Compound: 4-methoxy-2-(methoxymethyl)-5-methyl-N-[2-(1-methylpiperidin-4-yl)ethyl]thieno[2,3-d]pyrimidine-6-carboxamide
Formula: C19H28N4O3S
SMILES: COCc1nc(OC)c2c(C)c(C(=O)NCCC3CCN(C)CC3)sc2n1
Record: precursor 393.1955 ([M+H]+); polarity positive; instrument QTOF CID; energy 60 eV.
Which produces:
**+++, 30-100%** 163.0332 [C8H7N2S+]	180.0360 [C8H8N2OS+]	191.0278 [C9H7N2OS+]	192.0352 [C9H8N2OS+]	207.0226	208.0299 [C9H8N2O2S+]	223.0544	251.0495
